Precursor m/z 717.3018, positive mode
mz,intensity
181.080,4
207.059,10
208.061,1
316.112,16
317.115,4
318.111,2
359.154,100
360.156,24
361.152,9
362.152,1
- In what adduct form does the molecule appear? [2M+H]+
- What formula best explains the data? C18H22N4O2S
- Major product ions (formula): 359.154 C18H23N4O2S+, 316.112 C16H18N3O2S+, 207.059 C10H11N2OS+, 181.080 C9H13N2S+
- Detected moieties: amide; primary amine; benzene ring; thiophene; pyrazole
- SMILES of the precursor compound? n1c(C(C)C)c2cc(C(=O)Nc3ccc(OCCN)cc3)sc2n1C
- Instrument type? Bruker timsTOF Pro 2
- CE: 20/40/60 eV combined
- CCS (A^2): 273.8
